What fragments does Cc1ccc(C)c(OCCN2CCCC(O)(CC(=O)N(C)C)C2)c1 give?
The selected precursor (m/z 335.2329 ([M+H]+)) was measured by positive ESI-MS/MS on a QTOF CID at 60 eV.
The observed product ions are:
(72.0445, 0.191)
(80.0496, 0.261)
(94.0654, 0.457)
(95.0733, 1.000)
(105.0706, 0.177)
(108.0812, 0.605)
(122.0971, 0.449)
(123.1042, 0.311)
CCS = 184.7
